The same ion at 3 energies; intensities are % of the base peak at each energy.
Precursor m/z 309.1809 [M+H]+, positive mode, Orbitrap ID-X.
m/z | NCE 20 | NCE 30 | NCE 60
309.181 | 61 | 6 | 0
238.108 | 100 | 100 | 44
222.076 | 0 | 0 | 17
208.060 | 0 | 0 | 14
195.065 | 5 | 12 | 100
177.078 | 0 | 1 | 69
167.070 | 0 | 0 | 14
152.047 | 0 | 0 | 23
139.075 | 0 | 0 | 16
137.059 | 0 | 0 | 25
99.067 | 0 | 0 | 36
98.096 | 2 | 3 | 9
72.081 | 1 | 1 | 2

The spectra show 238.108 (C12H16NO4+) as the strongest signal at low energy, with 195.065 (C10H11O4+) taking its place at high energy.
fragments: 238.108 C12H16NO4+, 222.076 C11H12NO4+, 208.060 C10H10NO4+, 195.065 C10H11O4+, 177.078 C10H11NO2+, 167.070 C9H11O3+, 152.047 C8H8O3+, 139.075 C8H11O2+
formula: C16H24N2O4
smiles: COc1cc(C(=O)NCCN2CCCC2)cc(OC)c1OC
